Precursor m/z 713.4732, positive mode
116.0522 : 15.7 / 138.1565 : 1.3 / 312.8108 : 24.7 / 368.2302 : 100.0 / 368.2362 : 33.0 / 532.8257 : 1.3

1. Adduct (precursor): [2M+Na]+
2. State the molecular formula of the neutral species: C20H31N3O2
3. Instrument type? Bruker timsTOF Pro 2
4. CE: 60 eV
5. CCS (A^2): 271.6
